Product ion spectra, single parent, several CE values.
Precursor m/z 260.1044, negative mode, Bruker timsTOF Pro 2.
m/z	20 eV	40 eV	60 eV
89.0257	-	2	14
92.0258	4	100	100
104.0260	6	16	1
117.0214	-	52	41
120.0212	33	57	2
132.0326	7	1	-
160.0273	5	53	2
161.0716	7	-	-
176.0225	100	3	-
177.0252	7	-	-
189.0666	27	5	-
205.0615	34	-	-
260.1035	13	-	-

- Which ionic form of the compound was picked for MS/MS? [M-H]-
- Which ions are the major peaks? 120.0212 C5H2N3O-, 117.0214 C7H3NO-, 104.0260 C5H2N3-, 92.0258 C4H2N3-
- Chemical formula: C13H15N3O3
- Best-matching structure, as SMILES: CCOc1ccc(C(=O)Nc2nonc2CC)cc1
- Library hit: 4-ethoxy-N-(4-ethyl-1,2,5-oxadiazol-3-yl)benzamide
